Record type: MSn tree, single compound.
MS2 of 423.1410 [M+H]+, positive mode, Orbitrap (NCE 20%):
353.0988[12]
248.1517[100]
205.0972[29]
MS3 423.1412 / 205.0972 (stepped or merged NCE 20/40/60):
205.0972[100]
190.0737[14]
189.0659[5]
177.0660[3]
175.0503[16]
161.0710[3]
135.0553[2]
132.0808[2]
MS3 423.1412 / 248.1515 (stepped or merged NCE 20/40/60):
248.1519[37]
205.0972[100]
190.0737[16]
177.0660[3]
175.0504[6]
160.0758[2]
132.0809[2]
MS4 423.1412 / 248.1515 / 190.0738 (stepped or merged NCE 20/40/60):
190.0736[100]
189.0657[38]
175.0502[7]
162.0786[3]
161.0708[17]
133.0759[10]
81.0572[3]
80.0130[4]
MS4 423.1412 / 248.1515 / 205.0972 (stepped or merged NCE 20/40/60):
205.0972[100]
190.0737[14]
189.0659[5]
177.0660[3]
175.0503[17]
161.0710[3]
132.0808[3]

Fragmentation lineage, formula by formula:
C20H27N2O4S2+, minus C9H14O2S2 gives C11H13N2O2+
{"formula": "C20H26N2O4S2", "smiles": "CCCN1C(=O)C(C)(C)COc2ccc(NS(=O)(=O)c3ccc(CC)s3)cc21"}
